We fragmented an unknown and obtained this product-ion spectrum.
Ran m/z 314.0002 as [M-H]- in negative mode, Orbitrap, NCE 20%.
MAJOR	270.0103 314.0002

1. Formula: C11H10ClN3O4S
2. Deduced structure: Cn1nccc1S(=O)(=O)Nc1ccc(Cl)cc1C(=O)O
3. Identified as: 5-chloro-2-(1-methyl-1H-pyrazole-5-sulfonamido)benzoic acid
